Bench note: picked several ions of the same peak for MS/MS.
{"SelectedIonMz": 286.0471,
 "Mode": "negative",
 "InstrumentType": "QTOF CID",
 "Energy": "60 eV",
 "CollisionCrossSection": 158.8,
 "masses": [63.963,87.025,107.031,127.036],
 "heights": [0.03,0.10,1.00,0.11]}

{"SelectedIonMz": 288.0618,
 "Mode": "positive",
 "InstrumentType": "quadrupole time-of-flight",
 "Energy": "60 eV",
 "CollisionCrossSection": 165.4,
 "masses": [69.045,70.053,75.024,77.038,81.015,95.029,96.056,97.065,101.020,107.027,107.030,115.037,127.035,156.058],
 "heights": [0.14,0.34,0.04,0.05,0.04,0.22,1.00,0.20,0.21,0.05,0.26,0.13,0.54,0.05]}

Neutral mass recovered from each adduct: 287.0544 from 286.0471 as [M-H]-, 287.0545 from 288.0618 as [M+H]+.
1. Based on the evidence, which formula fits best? C11H11F2N3O2S
2. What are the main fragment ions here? from the [M+H]+ precursor, 127.035 C7H5F2+; 115.037 C6H5F2+; 95.029 C6H4F+; 77.038 C6H5+; 69.045 C3H5N2+
3. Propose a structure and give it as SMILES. Cc1cc(S(=O)(=O)Nc2c[nH]nc2C)c(F)cc1F
